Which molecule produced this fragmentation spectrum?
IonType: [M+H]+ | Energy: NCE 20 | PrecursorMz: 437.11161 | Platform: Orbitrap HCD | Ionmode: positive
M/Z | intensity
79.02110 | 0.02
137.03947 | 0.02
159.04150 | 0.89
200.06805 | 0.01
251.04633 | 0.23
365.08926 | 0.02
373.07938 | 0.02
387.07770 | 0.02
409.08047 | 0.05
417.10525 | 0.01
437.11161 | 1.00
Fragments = 409.08047 C19H13F4N2O4+, 251.04633 C11H8FN2O4+, 159.04150 C8H6F3+
Neutral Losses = C2H4 (ethylene) to 409.08047
Formula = C21H16F4N2O4
Smiles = CCOC(=O)c1nn(-c2ccc(F)cc2)c(=O)cc1OCc1cccc(C(F)(F)F)c1
